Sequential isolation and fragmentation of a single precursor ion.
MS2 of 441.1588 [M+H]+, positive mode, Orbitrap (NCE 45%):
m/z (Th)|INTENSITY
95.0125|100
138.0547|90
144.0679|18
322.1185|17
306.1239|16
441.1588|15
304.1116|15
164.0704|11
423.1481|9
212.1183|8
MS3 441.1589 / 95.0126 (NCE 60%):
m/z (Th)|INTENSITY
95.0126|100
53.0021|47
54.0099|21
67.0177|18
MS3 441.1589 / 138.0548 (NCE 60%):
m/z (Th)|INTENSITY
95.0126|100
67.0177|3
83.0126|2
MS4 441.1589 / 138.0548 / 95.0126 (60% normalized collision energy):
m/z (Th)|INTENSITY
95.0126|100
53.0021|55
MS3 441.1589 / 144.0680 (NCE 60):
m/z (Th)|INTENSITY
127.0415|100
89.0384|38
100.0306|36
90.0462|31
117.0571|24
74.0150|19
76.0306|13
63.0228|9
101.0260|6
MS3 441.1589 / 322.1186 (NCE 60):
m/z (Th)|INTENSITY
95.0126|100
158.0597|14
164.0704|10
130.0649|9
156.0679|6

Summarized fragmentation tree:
C22H25N4O4S+, minus C17H22N4O2S gives C5H3O2+
C22H25N4O4S+, minus C15H17N3O2S gives C7H8NO2+, minus C2H5N gives C5H3O2+
C22H25N4O4S+, minus C13H17N2O4S gives C9H8N2+
{"formula": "C22H24N4O4S", "smiles": "O=C(c1ccco1)N1CCN(c2ccc3cc(S(=O)(=O)N4CCCC4)ccc3n2)CC1", "name": "2-[4-(FURAN-2-CARBONYL)PIPERAZIN-1-YL]-6-(PYRROLIDINE-1-SULFONYL)QUINOLINE"}
